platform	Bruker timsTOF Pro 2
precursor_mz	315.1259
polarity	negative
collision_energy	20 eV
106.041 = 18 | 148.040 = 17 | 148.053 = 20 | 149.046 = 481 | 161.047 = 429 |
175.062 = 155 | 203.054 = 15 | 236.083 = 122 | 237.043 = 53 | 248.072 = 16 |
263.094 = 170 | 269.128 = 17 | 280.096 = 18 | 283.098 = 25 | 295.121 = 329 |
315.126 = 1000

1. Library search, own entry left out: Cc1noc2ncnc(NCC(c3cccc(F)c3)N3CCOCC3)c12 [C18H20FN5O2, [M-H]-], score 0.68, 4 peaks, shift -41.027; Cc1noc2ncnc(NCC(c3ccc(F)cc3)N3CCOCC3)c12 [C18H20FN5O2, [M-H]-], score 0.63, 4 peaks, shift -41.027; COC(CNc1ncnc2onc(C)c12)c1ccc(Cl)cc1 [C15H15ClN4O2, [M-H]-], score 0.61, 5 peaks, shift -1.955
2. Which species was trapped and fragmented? [M-H]-
3. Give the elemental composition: C16H17FN4O2
4. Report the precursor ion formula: C16H16FN4O2-
5. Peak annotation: 295.121 C16H15N4O2-; 161.047 C7H5N4O-; 149.046 C6H5N4O-
6. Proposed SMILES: COC(c1ccccc1F)C(C)Nc1ncnc2onc(C)c12
